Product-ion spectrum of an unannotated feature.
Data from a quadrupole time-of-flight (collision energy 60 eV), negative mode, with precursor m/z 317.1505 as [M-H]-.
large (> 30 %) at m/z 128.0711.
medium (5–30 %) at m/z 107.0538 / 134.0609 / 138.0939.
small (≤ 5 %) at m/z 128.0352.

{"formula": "C17H22N2O4", "smiles": "Cc1ccccc1C(=O)NCCC(=O)N1CCC(C(=O)O)CC1"}
